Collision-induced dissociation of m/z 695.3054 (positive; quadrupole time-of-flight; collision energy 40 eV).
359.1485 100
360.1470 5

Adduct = [2M+Na]+
Neutral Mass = 336.1586
Formula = C19H20N4O2
